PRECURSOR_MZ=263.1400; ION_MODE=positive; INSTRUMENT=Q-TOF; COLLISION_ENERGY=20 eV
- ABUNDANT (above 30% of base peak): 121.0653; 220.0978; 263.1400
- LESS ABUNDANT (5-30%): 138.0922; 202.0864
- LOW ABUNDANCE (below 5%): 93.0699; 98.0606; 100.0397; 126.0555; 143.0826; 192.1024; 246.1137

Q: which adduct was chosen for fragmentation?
[M+H]+
Predicted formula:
C14H18N2O3
Top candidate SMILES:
CN1CC(C(=O)NCCc2ccccc2O)CC1=O
